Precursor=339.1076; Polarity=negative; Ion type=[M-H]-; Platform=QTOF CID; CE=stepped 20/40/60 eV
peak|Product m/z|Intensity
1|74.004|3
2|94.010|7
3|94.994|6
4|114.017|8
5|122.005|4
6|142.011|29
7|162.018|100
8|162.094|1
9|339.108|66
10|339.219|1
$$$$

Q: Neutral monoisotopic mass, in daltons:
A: 340.1147
Q: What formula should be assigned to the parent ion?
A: C15H14F3N4O2-
Q: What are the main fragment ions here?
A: 162.018 C6H3F3NO-; 142.011 C6H2F2NO-; 122.005 C6HFNO-
Q: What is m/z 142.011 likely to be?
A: C6H2F2NO-
Q: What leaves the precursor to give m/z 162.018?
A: C9H11N3O
Q: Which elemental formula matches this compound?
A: C15H15F3N4O2
Q: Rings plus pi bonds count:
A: 9
Q: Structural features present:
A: amide; pyridine; trifluoromethyl
Q: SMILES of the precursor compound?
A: CN(C)c1ncccc1CNC(=O)c1ccc(C(F)(F)F)c(=O)[nH]1
